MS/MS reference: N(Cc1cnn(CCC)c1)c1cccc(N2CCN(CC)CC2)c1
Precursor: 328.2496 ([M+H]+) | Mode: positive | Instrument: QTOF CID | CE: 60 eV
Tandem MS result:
81.046(999); 118.066(21); 123.093(286); 133.077(20); 135.092(57); 147.093(28)
CCS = 191.6
